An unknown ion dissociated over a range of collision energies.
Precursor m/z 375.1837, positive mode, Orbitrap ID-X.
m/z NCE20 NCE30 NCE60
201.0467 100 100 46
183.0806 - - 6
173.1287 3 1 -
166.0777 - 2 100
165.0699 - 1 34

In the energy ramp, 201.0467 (C13H10Cl+) starts as the base peak and 166.0777 (C13H10+) ends as it.
Q: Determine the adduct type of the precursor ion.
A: [M+H]+
Q: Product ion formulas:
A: 201.0467 C13H10Cl+; 166.0777 C13H10+; 165.0699 C13H9+
Q: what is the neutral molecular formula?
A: C21H27ClN2O2
Q: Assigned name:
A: hydroxyzine
Q: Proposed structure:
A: OCCOCCN1CCN(C(c2ccccc2)c2ccc(Cl)cc2)CC1
